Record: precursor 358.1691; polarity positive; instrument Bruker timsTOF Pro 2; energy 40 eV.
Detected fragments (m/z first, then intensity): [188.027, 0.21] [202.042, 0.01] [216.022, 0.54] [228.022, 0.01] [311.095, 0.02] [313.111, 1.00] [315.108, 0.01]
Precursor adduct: [M+H]+. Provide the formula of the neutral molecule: C20H24ClN3O. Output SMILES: CN(C)CC1CCCCN1C(=O)c1cc(-c2ccccn2)ccc1Cl.
